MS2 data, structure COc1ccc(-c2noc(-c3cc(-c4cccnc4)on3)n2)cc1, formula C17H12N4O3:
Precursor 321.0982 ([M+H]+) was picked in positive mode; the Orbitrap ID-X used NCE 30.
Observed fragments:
78.0337,3[C5H4N+] 106.0286,22 147.0552,79[C8H7N2O+] 149.0346,11 175.0503,100[C9H7N2O2+] 198.0527,3 235.0743,10 278.0927,12
